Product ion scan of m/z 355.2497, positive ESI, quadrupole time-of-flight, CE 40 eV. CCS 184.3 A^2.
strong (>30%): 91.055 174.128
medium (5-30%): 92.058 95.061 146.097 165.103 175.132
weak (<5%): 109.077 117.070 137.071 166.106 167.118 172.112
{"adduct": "[M+H]+", "formula": "C21H30N4O", "smiles": "c1nn(C)cc1C1OCCCC1NC1CCN(Cc2ccccc2)CC1", "name": "1-benzyl-N-[(2R,3S)-2-(1-methyl-1H-pyrazol-4-yl)oxan-3-yl]piperidin-4-amine"}
